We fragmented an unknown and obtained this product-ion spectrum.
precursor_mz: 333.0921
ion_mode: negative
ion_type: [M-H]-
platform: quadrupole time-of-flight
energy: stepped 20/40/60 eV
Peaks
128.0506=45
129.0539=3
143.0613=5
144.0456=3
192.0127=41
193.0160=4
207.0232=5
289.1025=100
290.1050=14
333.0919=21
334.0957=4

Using [M-H]-, the arithmetic 333.0921 + 1.0073 gives 334.0994 Da for M.
We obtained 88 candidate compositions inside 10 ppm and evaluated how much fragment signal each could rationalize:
C9H18N8O2S2 -0.1 ppm, 92%
C15H16FN4O2P -0.3 ppm, 92%
C14H12F2N6O2 +1.2 ppm, 92%
C16H18N2O4S +1.9 ppm, 92%
Tied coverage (C16H18N2O4S / C9H18N8O2S2). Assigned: C16H18N2O4S | +1.9 ppm | RDBE 9
Taking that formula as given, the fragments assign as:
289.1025 C15H17N2O2S-, loss of carbon dioxide (CO2)
207.0232 C9H7N2O2S-, loss of C7H10O2
192.0127 C9H6NO2S-, loss of C7H11NO2
128.0506 C9H6N-, loss of C7H11NO4S
Bond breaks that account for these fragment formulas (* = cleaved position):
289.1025 *C1(CC)CCN(S(=O)(=O)c2cccc3ncccc23)C1
207.0232 *N(*)S(=O)(=O)c1cccc2ncccc12
192.0127 *S(=O)(=O)c1cccc2ncccc12
128.0506 *c1cccc2ncccc12
We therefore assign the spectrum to CCC1(C(=O)O)CCN(S(=O)(=O)c2cccc3ncccc23)C1, a compound of formula C16H18N2O4S.
